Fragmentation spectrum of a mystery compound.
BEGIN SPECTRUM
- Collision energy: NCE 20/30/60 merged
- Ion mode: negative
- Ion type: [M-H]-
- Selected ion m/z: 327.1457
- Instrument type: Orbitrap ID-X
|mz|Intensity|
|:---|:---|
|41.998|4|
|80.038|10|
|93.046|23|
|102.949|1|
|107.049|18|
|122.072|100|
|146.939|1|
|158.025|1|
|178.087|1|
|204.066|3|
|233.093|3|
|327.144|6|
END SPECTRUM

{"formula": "C17H20N4O3", "groups": "ester, urea, benzene ring, imidazole", "smiles": "CCOC(=O)Cc1ccc(NC(=O)N2CCc3nc[nH]c3C2)cc1", "name": "ETHYL 2-[4-({1H,4H,5H,6H,7H-IMIDAZO[4,5-C]PYRIDINE-5-CARBONYL}AMINO)PHENYL]ACETATE"}
